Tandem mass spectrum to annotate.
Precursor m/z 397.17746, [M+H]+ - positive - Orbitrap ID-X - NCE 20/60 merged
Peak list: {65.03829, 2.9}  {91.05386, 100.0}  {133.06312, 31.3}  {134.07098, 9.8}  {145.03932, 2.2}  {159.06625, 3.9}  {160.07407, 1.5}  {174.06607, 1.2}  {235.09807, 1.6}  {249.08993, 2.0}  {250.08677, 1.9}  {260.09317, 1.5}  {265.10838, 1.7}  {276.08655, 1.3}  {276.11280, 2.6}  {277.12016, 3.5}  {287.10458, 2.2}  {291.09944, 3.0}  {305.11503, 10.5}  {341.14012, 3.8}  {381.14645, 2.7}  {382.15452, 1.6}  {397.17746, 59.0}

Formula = C23H20N6O
Smiles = COc1cccc2c(NCc3ccccc3)nc(-n3c(N)nc4ccccc43)nc12
